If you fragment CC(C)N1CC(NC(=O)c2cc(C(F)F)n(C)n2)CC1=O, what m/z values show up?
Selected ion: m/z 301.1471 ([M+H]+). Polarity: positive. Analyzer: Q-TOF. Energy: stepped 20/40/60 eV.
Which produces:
over 30%: m/z 84.045 [C4H6NO+],126.092 [C7H12NO+]
5 to 30%: m/z 159.037 [C6H5F2N2O+],301.148 [C13H19F2N4O2+]
up to 5%: m/z 176.064 [C6H8F2N3O+]
